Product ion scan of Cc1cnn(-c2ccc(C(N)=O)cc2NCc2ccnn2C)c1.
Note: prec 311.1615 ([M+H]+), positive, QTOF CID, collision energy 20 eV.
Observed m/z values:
1) 95.0608 = 100 <C5H7N2+>
2) 200.0822 = 6 <C11H10N3O+>
3) 294.1355 = 10 <C16H16N5O+>
4) 311.1621 = 3 <C16H19N6O+>
Ion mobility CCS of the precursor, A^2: 174.4
